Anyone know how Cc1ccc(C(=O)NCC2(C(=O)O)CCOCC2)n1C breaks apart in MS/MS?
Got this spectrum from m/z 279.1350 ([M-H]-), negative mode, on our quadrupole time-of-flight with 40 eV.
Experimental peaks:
94.0652:17[C6H8N-] 129.0559:16[C6H9O3-] 137.0719:100[C7H9N2O-] 279.1347:3[C14H19N2O4-]
